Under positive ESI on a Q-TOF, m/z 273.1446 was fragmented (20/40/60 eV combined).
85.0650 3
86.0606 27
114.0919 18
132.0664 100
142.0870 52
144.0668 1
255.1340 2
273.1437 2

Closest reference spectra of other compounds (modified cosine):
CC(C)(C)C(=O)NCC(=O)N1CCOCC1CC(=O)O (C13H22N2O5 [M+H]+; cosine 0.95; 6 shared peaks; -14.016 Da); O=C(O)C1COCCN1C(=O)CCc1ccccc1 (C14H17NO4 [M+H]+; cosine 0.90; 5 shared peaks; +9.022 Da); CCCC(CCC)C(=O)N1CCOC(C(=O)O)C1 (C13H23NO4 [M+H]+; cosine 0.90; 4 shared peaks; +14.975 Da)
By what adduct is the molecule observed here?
[M+H]+
How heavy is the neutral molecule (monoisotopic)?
272.1372
Q: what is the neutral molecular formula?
C12H20N2O5
Top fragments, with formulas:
142.0870 C7H12NO2+, 132.0664 C5H10NO3+, 114.0919 C6H12NO+, 86.0606 C4H8NO+
Precursor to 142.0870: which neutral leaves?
C5H9NO3
Give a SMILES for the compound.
CC(C)(C)C(=O)NCC(=O)N1CCOC(C(=O)O)C1
What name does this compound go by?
4-[2-(2,2-dimethylpropanamido)acetyl]morpholine-2-carboxylic acid
